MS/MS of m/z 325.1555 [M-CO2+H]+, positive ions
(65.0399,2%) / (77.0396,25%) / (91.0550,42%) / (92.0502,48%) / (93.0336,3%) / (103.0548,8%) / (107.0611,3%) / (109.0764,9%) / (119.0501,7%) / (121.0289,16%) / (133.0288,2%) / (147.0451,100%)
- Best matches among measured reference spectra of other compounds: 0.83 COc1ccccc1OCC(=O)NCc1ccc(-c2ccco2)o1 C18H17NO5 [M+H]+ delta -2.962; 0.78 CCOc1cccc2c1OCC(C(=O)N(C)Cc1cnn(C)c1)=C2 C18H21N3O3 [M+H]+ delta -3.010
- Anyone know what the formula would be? C20H20N2O5
- Composition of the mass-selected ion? C19H21N2O3+
- Which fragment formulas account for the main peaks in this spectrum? 147.0451 C9H7O2+, 92.0502 C6H6N+, 91.0550 C7H7+
- Calculate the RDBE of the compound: 12
- Tentative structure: c1cc(CNC(=O)C2CC(=O)N(C)c3ccccc32)cc(C(=O)O)c1OC
- Instrument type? Bruker timsTOF Pro 2
- Energy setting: 60 eV
